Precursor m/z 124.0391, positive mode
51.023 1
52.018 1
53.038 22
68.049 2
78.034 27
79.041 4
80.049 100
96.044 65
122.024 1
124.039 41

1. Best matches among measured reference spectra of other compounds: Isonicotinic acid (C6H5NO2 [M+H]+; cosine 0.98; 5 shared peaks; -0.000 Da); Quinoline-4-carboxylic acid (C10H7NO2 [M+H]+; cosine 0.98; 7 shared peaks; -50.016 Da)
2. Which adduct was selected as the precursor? [M+H]+
3. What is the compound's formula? C6H5NO2
4. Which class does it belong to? Pyridines and derivatives / Pyridinecarboxylic acids and derivatives
5. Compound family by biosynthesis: Alkaloids / Nicotinic acid alkaloids
6. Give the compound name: nicotinic acid
7. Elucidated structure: n1cccc(C(=O)O)c1
8. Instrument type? Orbitrap ID-X
9. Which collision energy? 45% (normalized)
